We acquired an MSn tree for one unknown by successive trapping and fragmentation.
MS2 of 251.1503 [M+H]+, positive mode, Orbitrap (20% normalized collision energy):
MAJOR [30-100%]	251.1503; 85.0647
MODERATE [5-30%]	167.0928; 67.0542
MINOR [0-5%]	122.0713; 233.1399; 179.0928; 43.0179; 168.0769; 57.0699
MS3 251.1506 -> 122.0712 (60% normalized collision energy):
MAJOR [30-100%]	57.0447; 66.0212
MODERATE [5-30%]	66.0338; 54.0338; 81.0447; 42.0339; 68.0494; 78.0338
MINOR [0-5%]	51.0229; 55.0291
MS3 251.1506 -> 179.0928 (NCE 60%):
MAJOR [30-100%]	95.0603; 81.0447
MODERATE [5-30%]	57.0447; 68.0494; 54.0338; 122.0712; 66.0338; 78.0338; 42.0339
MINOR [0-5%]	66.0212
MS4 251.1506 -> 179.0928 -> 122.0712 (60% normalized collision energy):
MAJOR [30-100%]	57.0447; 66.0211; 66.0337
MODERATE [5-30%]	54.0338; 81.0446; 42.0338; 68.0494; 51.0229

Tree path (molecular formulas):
C12H19N4O2+ -(C6H11NO2)-> C6H8N3+
C12H19N4O2+ -(C4H8O)-> C8H11N4O+ -(C2H3NO)-> C6H8N3+
Elemental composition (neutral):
C12H18N4O2
Annotated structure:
CNc1nc(C)cc(C(=O)NCC2CCCO2)n1
